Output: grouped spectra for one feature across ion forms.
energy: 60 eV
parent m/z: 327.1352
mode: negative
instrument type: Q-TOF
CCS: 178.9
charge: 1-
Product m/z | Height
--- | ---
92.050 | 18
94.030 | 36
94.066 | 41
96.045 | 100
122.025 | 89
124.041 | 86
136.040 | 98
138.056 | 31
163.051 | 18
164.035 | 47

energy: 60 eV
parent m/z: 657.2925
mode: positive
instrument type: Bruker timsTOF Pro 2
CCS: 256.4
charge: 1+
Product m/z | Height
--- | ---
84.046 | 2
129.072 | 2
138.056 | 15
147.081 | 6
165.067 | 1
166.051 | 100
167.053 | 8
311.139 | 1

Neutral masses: 328.1425 from 327.1352 as [M-H]-, 328.1426 from 657.2925 as [2M+H]+.
FORMULA: C18H20N2O4
FRAGMENTS: from the [2M+H]+ precursor, 166.051 C8H8NO3+; 147.081 C10H11O+; 138.056 C7H8NO2+
SMILES: C1Cc2ccccc2C(NC(=O)Cn2c(C)cc(O)cc2=O)C1O
